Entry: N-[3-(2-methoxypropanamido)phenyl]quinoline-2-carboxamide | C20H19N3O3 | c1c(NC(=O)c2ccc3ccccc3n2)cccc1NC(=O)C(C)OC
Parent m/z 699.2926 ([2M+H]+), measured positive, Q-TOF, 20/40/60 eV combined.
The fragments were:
Tall: 350.1492. Medium: 149.0598,264.1143.
Collision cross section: 250.1
